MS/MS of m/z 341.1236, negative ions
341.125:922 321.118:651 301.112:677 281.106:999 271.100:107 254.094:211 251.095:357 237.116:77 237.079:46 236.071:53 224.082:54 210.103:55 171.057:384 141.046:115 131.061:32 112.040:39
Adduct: [M-H]-
Candidate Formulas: C15H17F3N4O2 (+1.5 ppm), C20H20ClFN2 (+2.8 ppm), C14H22ClF3N2O2 (-3.8 ppm), C10H18ClF3N8 (+4.0 ppm), C17H18N4O4 (-5.6 ppm); 68 CHNOPSFCl formulas within 10 ppm
Formula: C15H17F3N4O2
Precursor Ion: C15H16F3N4O2-
Fragments: 321.118 C15H15F2N4O2-; 301.112 C15H14FN4O2-; 281.106 C15H13N4O2-; 254.094 C14H12N3O2-; 171.057 C7H8FN2O2-
Neutral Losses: FH (hydrogen fluoride) to 321.118
Smiles: O=C(NCc1nc2ccccc2[nH]1)C1COCCN1CC(F)(F)F
Instrument: Bruker timsTOF Pro 2
Collision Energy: 20 eV
Ccs: 177.9
